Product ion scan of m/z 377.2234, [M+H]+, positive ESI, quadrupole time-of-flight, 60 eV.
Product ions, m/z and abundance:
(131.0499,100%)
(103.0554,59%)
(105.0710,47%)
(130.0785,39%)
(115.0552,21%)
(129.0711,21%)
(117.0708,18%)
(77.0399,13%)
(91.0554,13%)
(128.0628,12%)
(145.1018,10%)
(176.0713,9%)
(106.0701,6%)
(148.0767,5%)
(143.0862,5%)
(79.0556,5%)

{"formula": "C24H28N2O2", "fragments": "131.0499 C9H7O+, 130.0785 C10H10+, 115.0552 C9H7+, 105.0710 C8H9+, 103.0554 C8H7+", "rdbe": "12", "groups": "amide, benzene ring", "name": "4-(2-carbamoylethyl)-N-cyclopropyl-N-[3-(2-methylphenyl)cyclobutyl]benzamide", "smiles": "c1cc(C(=O)N(C2CC2)C2CC(c3ccccc3C)C2)ccc1CCC(N)=O"}
